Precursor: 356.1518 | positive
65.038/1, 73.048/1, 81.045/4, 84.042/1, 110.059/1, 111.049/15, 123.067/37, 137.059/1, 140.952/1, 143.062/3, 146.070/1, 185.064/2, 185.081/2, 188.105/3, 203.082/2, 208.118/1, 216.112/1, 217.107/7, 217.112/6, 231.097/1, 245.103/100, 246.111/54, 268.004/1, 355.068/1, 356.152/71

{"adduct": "[M+H]+", "candidate_formulas": "C18H18FN5O2 (+0.2 ppm), C11H26N5O4PS (+0.6 ppm), C11H23F5N3O2P (-0.8 ppm); 55 CHNOPSFCl formulas within 10 ppm", "formula": "C18H18FN5O2", "precursor_ion": "C18H19FN5O2+", "fragments": "246.111 C12H14N4O2+, 245.103 C12H13N4O2+, 217.107 C11H13N4O+, 123.067 C5H7N4+, 111.049 C6H6FN+", "groups": "methoxy, benzene ring, pyridine, pyrimidine, aryl fluoride", "smiles": "COc1cc(Cc2cnc(N)nc2N)ccc1OCc1ccncc1F", "instrument": "Bruker timsTOF Pro 2", "collision_energy": "stepped 20/40/60 eV", "ccs": "175.0"}
